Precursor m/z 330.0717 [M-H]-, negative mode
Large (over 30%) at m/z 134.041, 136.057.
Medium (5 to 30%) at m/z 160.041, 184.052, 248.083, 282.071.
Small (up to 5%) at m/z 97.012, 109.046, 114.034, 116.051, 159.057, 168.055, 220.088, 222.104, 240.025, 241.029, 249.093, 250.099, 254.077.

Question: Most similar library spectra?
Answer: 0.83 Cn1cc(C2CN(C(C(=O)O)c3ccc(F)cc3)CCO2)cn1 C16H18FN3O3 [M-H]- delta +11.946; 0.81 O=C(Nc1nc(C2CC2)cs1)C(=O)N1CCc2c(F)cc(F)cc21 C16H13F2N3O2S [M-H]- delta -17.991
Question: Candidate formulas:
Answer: C16H14FN3O2S (-0.3 ppm), C8H13ClF3N7O2 (+5.6 ppm), C16H17N3OS2 (-7.0 ppm); 76 CHNOPSFCl formulas within 10 ppm
Question: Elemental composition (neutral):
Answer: C16H14FN3O2S
Question: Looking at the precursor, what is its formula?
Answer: C16H13FN3O2S-
Question: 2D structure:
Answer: c1(NC(=O)C(=O)N2CCc3cccc(F)c32)nc(C2CC2)cs1
Question: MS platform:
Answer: Bruker timsTOF Pro 2
Question: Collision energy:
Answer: 40 eV
Question: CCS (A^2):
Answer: 181.3
